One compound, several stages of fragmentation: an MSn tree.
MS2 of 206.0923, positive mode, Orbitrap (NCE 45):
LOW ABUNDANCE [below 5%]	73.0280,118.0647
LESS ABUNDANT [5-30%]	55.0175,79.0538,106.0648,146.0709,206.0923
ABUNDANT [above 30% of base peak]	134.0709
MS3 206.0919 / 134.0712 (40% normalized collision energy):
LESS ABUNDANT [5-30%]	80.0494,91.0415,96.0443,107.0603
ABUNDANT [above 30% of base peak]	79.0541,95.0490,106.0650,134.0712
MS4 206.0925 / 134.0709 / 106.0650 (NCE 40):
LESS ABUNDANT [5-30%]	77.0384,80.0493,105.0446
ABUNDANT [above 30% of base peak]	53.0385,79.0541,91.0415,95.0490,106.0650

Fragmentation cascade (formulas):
C10H12N3O2+, minus C3H4O2 gives C7H8N3+, minus N2 gives C7H8N+
Which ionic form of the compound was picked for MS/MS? [M+H]+. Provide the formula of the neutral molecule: C10H11N3O2. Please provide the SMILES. Cc1cnc2nn(CCC(=O)O)cc2c1.
